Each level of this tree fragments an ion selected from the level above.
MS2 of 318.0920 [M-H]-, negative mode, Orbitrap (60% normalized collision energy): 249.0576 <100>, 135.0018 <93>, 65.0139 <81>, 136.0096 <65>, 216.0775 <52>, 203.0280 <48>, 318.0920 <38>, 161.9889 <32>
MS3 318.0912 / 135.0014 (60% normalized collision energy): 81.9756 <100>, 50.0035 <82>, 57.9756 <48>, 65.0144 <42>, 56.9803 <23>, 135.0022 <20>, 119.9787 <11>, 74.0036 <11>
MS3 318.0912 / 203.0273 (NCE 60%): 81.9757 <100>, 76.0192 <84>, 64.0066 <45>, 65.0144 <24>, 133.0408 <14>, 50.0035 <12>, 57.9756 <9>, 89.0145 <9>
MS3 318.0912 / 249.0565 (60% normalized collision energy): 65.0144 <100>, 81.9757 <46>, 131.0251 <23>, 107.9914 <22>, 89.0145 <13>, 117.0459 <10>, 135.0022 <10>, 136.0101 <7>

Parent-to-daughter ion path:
C15H16N3O3S-, minus C9H13NO3 gives C6H3N2S-
C15H16N3O3S-, minus C5H9NO2 gives C10H7N2OS-
C15H16N3O3S-, minus C4H5O gives C11H11N3O2S-
1. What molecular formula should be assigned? C15H17N3O3S
2. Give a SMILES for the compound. Cc1c(C(=O)N2CCOCC2)sc(NC(=O)C2CC2)c1C#N
